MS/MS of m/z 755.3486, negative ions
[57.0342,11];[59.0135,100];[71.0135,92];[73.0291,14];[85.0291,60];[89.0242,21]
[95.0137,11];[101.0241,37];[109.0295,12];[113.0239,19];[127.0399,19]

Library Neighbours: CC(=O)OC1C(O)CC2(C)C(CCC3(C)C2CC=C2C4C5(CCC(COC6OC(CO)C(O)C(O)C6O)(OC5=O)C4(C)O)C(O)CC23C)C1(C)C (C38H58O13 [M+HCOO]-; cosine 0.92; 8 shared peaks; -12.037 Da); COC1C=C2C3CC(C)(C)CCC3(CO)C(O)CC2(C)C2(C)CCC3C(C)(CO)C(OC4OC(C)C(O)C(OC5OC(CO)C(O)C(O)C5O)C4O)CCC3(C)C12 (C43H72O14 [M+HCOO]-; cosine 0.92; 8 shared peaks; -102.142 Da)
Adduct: [M+HCOO]-
Formula: C36H54O14
Fragments: 127.0399 C6H7O3-; 113.0239 C5H5O3-; 101.0241 C4H5O3-; 89.0242 C3H5O3-; 85.0291 C4H5O2-; 73.0291 C3H5O2-; 71.0135 C3H3O2-; 59.0135 C2H3O2-
Diagnostic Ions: 113.0239 = hexuronic-acid or hexose ring fragment, 59.0135 = acetate or sugar cross-ring ion
Rdbe: 10
Class: Steroid lactones
Np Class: Terpenoids > Steroids
Groups: lactone, aldehyde, alcohol, methoxy, glycoside, steroid-type tetracycle
Smiles: COC1C(O)C(OC2CCC3(C=O)C(CCC4C3CCC3(C)C(C5=CC(=O)OC5)CCC43O)C2)OC(C)C1OC1OC(CO)C(O)C(O)C1O
Name: Boivinide A
Instrument: Orbitrap ID-X
Collision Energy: NCE 60%
